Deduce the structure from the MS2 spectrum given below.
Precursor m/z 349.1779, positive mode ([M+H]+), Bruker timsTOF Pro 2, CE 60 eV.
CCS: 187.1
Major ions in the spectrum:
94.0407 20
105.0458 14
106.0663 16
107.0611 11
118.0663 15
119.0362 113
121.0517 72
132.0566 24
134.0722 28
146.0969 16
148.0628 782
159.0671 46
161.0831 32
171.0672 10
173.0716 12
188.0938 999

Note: [M+H]+ assumed; M = 349.1779 - 1.0073 = 348.1706 Da.
Elemental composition C19H20N6O (+2.2 ppm, RDBE 13), picked from 54 formulas within 10 ppm.
Key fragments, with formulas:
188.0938 C9H10N5+, loss of C10H11NO
161.0831 C8H9N4+, loss of C11H12N2O
159.0671 C8H7N4+, loss of C11H14N2O
148.0628 C6H6N5+, loss of C13H15NO
121.0517 C5H5N4+, loss of C14H16N2O
119.0362 C5H3N4+, loss of C14H18N2O
Likely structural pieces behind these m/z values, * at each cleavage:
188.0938 *CNc1ncnc2c1ncn2C1CC1
161.0831 *c1ncnc2c1ncn2C1CC1
159.0671 *c1ncnc2c1ncn2C1CC1
148.0628 *CNc1ncnc2c1ncn2*
Spectrum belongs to 2-[(9-cyclopropyl-9H-purin-6-yl)amino]-1-(1,2,3,4-tetrahydroquinolin-1-yl)ethan-1-one (C19H20N6O); structure given as C1CCN(C(=O)CNc2ncnc3c2ncn3C2CC2)c2ccccc21.
